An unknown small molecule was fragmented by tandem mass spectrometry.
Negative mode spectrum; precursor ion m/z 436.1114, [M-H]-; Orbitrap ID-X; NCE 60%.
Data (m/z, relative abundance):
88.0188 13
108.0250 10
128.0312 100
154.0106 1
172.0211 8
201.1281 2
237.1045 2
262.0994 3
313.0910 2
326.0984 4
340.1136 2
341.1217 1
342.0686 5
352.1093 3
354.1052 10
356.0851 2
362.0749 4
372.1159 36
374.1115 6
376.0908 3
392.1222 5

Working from [M-H]-: M = 436.1114 + 1.0073 = 437.1187 Da.
formula_candidates=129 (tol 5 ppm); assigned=C22H22ClF2NO4; error=-4.3 ppm; rdbe=11
Product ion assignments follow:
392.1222 C21H21ClF2NO2-, loss of carbon dioxide (CO2)
372.1159 C21H20ClFNO2-, loss of CHFO2
362.0749 C22H14ClFNO-, loss of FH7O3
354.1052 C21H18ClFNO-, loss of CH3FO3
172.0211 C7H4F2NO2-, loss of C15H17ClO2
128.0312 C6H4F2N-, loss of C16H17ClO4
108.0250 C6H3FN-, loss of C16H18ClFO4
Structural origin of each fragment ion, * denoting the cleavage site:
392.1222 *c1c(F)cc(NC(=O)c2cc3c(c(Cl)c2O)C(C)(C)CCC3(C)C)cc1F
172.0211 *Nc1cc(F)c(C(=O)O)c(F)c1
128.0312 *Nc1cc(F)c(*)c(F)c1
Identify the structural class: Benzene and substituted derivatives / Anilides
Match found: C22H22ClF2NO4 / CC1(C)CCC(C)(C)c2c1cc(C(=O)Nc1cc(F)c(C(=O)O)c(F)c1)c(O)c2Cl
